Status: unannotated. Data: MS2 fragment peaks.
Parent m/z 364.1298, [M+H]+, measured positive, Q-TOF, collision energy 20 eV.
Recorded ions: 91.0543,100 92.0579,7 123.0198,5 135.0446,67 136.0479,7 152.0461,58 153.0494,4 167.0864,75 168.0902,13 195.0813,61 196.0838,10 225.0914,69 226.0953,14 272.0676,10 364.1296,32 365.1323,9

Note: [M+H]+ assumed; M = 364.1298 - 1.0073 = 363.1225 Da.
Formula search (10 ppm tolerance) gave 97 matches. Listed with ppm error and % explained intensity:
C13H17N9O2S -0.2 ppm, 98%
C17H18FN3O5 -1.4 ppm, 98%
C20H17N3O4 +1.7 ppm, 97%
Candidate C20H17N3O4 preferred (+1.7 ppm, RDBE 14); candidates such as C13H17N9O2S achieve the same coverage only with more heteroatom kinds.
Fragment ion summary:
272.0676 C13H10N3O4+, loss of toluene (C7H8)
152.0461 C6H6N3O2+, loss of C14H12O2
135.0446 C8H7O2+, loss of C12H11N3O2; methylenedioxybenzyl or methoxybenzoyl
123.0198 C5H3N2O2+, loss of C15H15NO2
91.0543 C7H7+, loss of C13H11N3O4; benzyl/tropylium
Identification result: N-[(1,3-dioxaindan-5-yl)methyl]-1-benzyl-6-oxo-1,6-dihydropyridazine-3-carboxamide (C20H17N3O4) with SMILES O=C(NCc1ccc2c(c1)OCO2)c1ccc(=O)n(Cc2ccccc2)n1.
